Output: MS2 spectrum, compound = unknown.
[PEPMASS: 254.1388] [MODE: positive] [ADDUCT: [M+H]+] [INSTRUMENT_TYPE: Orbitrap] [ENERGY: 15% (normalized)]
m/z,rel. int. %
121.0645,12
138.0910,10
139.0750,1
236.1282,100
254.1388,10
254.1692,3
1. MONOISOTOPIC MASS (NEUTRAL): 253.1314
2. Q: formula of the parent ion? C13H20NO4+
3. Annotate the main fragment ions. 236.1282 C13H18NO3+; 138.0910 C8H12NO+; 121.0645 C8H9O+
4. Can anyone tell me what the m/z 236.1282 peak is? C13H18NO3+
5. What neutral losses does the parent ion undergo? H2O (water) to 236.1282
6. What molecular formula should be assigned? C13H19NO4
7. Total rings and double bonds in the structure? 5
8. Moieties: carboxylic acid, amide
9. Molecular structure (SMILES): O=C(NC1C2CCC(C2)C1C(=O)O)C1CCCO1
